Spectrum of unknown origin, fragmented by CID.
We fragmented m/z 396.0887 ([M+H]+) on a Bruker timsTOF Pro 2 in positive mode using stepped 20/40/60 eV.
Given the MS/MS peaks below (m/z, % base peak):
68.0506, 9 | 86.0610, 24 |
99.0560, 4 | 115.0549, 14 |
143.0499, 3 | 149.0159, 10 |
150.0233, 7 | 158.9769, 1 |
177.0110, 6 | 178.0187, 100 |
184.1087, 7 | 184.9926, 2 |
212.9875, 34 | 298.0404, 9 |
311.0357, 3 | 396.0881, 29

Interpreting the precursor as [M+H]+ gives M = 396.0887 - 1.0073, i.e. 395.0814 Da.
176 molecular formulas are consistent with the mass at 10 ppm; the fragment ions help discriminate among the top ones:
C15H20Cl2FN3O4 -0.2 ppm, 100%
C14H14FN7O4S +0.6 ppm, 100%
C18H19Cl2N3O3 +2.7 ppm, 100%
Candidate C18H19Cl2N3O3 preferred (+2.7 ppm, RDBE 10); candidates such as C15H20Cl2FN3O4 achieve the same coverage only with more heteroatom kinds.
Main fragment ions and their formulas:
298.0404 C14H14Cl2NO2+, loss of C4H6N2O
212.9875 C10H7Cl2O+, loss of C8H13N3O2
184.1087 C8H14N3O2+, loss of C10H6Cl2O
177.0110 C10H6ClO+, loss of C8H14ClN3O2
150.0233 C9H7Cl+, loss of C9H13ClN3O3
149.0159 C9H6Cl+, loss of C9H14ClN3O3
115.0549 C9H7+, loss of C9H13Cl2N3O3
86.0610 C4H8NO+, loss of C14H12Cl2N2O2
68.0506 C4H6N+, loss of C14H14Cl2N2O3
Bond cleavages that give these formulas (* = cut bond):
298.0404 *C1CC(O)CN1C(=O)C1CC1c1ccc(Cl)cc1Cl
212.9875 *C(=O)C1CC1c1ccc(Cl)cc1Cl
184.1087 *N1CC(O)CC1c1nnc(CC)o1
86.0610 *C1CC(O)CN1*
Everything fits (3R,5R)-1-[2-(2,4-dichlorophenyl)cyclopropanecarbonyl]-5-(5-ethyl-1,3,4-oxadiazol-2-yl)pyrrolidin-3-ol, C18H19Cl2N3O3, SMILES CCc1nnc(C2CC(O)CN2C(=O)C2CC2c2ccc(Cl)cc2Cl)o1.
